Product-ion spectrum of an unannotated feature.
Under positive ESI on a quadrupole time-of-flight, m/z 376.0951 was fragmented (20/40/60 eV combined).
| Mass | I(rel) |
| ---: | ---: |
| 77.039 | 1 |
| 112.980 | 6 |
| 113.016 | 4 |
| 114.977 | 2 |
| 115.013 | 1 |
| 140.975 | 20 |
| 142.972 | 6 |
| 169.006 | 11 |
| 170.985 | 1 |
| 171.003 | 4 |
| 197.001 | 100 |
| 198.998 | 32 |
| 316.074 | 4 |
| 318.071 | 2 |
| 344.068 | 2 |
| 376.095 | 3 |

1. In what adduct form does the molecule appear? [M+H]+
2. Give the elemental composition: C19H18ClNO5
3. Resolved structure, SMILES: COC(=O)C(Cc1ccccc1)NC(=O)c1cc(Cl)c2c(c1)OCCO2
